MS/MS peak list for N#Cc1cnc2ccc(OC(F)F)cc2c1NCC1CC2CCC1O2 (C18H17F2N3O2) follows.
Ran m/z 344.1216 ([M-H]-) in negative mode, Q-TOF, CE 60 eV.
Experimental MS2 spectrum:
strong (>30%): 155.0493 164.0253 [C10H2N3-] 179.0517 194.0438 [C10H6F2NO-] 226.0454
medium (5-30%): 192.0599 214.0409 234.0509
weak (<5%): 184.0309 [C10H3FN3-]
